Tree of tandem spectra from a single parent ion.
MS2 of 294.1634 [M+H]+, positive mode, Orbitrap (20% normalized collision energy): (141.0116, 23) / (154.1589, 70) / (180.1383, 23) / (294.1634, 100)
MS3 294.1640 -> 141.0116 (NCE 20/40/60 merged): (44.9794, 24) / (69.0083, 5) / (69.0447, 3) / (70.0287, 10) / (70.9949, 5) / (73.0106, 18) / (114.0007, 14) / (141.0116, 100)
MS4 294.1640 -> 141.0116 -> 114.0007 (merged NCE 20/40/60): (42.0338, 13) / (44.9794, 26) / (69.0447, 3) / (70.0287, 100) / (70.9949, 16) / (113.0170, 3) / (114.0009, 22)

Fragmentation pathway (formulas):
C15H24N3OS+ -(C10H19N)-> C5H5N2OS+ -(CHN)-> C4H4NOS+
Best-fit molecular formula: C15H23N3OS
Structure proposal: Cc1csc(NC(=O)N2CCCC3(CCCCC3)C2)n1
Annotated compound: N-(4-methyl-1,3-thiazol-2-yl)-2-azaspiro[5.5]undecane-2-carboxamide
